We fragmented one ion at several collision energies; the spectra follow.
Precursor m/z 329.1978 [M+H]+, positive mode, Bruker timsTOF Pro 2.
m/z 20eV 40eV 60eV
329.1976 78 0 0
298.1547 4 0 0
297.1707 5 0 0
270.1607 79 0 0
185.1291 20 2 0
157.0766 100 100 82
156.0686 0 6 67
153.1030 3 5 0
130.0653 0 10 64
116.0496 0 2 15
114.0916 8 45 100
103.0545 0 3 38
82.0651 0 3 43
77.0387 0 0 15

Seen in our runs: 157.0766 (C10H9N2+) tops the low-energy scan, 114.0916 (C6H12NO+) tops the high-energy scan.
Q: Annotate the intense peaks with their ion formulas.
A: 270.1607 C16H20N3O+, 185.1291 C9H17N2O2+, 157.0766 C10H9N2+, 156.0686 C10H8N2+, 114.0916 C6H12NO+, 82.0651 C5H8N+, 77.0387 C6H5+
Q: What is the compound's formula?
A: C18H24N4O2
Q: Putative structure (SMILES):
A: CNC(=O)C1(COC)CCCN1Cc1nccn1-c1ccccc1
Q: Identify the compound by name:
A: 2-(methoxymethyl)-N-methyl-1-[(1-phenyl-1H-imidazol-2-yl)methyl]pyrrolidine-2-carboxamide
